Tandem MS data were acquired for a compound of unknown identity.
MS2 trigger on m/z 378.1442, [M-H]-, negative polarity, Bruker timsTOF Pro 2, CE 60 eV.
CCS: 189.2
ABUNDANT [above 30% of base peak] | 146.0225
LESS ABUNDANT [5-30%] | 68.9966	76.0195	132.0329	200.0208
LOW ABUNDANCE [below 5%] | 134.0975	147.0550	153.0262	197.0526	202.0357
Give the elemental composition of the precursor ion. C19H19F3N3O2-. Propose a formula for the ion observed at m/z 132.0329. C7H4N2O-. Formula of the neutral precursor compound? C19H20F3N3O2. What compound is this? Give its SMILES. Cc1cc(C)c(NC(=O)CN(C)C(=O)c2ccc(C(F)(F)F)nc2)c(C)c1.
